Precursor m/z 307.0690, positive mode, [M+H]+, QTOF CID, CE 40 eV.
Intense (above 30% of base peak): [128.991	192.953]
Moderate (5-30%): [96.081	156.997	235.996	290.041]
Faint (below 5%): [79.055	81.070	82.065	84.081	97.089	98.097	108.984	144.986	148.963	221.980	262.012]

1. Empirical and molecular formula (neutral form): C12H16ClFN2O2S
2. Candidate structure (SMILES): NCC1CCCCN1S(=O)(=O)c1cccc(Cl)c1F
